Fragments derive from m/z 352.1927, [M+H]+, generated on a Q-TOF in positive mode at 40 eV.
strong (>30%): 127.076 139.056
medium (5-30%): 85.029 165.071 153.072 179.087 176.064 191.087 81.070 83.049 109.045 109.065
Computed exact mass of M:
351.1846
Precursor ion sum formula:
C19H27FNO4+
Major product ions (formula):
139.056 C8H8FO+, 127.076 C7H11O2+, 85.029 C4H5O2+
Assignment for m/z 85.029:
C4H5O2+
Single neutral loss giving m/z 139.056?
C11H19NO3
Are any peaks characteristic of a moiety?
109.045 = fluorobenzyl
Formula:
C19H26FNO4
IHD?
7
Anyone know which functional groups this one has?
amide, methoxy, benzene ring, aryl fluoride
Which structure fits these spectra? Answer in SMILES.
C(=O)(CCC1CCCO1)NC1(c2cccc(OC)c2F)CCOCC1
Name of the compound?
N-[4-(2-fluoro-3-methoxyphenyl)oxan-4-yl]-3-(oxolan-2-yl)propanamide
